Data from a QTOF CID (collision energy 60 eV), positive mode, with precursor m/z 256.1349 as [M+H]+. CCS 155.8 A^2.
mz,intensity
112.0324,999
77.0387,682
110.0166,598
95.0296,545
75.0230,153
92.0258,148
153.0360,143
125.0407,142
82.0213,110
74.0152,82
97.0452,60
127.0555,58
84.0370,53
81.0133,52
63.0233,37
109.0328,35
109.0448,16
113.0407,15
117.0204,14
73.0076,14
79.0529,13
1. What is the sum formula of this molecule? C13H18FNO3
2. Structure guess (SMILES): CCC(C)(CO)NC(=O)c1cccc(OC)c1F
